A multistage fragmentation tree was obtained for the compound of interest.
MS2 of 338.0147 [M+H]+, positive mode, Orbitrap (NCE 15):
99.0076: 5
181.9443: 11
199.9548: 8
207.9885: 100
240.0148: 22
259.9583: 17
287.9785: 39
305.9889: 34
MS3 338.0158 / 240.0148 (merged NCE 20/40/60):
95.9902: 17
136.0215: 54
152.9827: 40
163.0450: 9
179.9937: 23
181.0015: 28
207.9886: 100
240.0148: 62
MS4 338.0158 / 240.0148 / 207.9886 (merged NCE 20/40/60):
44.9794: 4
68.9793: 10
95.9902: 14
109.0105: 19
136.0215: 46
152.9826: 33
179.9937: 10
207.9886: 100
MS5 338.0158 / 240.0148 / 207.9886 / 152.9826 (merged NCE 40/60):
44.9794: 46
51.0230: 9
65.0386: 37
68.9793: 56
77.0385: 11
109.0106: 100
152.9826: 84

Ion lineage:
C14H12NO5S2+, minus C4H2O3 gives C10H10NO2S2+, minus CH4O gives C9H6NOS2+, minus C2HNO gives C7H5S2+
Formula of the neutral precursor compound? C14H11NO5S2. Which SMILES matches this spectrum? COC(=O)c1sc(-c2cccs2)cc1NC(=O)C=CC(=O)O.
